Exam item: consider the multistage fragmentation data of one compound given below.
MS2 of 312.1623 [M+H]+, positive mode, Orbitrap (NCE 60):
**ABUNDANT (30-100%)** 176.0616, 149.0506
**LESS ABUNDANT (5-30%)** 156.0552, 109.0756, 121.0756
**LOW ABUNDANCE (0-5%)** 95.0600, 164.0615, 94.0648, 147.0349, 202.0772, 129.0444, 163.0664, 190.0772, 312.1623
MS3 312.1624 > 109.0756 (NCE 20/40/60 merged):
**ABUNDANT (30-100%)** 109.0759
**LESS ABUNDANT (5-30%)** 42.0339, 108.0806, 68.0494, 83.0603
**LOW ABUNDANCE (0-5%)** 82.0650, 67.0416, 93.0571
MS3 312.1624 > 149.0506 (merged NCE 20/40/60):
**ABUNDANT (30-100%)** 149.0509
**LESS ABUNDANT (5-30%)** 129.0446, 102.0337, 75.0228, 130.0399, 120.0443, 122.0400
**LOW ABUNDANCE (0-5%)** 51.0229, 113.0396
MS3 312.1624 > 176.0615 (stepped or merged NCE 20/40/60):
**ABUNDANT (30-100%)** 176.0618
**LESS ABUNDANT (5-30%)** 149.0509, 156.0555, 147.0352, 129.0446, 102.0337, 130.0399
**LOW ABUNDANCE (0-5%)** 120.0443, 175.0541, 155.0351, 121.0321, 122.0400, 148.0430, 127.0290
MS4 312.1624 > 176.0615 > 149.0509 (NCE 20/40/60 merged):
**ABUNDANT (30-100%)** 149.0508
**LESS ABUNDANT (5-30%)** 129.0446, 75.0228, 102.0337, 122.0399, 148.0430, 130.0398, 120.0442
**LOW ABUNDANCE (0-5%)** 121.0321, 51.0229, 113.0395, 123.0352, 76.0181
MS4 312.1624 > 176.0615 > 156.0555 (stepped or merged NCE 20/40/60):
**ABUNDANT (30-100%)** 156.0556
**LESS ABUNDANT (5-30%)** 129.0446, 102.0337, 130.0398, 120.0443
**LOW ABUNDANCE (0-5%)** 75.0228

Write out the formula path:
C17H19FN5+ -(C11H10FN3)-> C6H9N2+
C17H19FN5+ -(C9H13N3)-> C8H6FN2+
C17H19FN5+ -(C8H12N2)-> C9H7FN3+ -(CHN)-> C8H6FN2+
C17H19FN5+ -(C8H12N2)-> C9H7FN3+ -(FH)-> C9H6N3+
- what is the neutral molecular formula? C17H18FN5
- Canonical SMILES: Cc1[nH]ncc1C1CCN(c2ncnc3c(F)cccc23)CC1
